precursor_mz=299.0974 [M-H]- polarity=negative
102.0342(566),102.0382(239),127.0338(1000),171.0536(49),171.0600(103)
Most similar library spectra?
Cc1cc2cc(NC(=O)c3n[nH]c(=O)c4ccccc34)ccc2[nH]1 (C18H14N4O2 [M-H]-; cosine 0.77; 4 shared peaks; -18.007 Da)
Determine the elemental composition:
C15H16N4OS
Fragment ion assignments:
127.0338 C5H7N2S-; 102.0342 C7H4N-
Enter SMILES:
Cc1nc(CNC(=O)NC(C)c2ccc(C#N)cc2)cs1
Instrument:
Bruker timsTOF Pro 2
CE:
20/40 eV combined
CCS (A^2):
174.9
